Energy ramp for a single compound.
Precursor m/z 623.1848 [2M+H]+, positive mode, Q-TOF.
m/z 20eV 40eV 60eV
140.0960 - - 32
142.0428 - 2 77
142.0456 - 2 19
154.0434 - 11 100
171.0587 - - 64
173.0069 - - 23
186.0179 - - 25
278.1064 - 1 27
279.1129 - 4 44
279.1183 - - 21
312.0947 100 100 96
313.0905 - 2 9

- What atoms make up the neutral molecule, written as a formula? C12H17N5OS2
- SMILES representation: CC(C)(C)c1nnc(CSc2nnc(NC3CC3)s2)o1
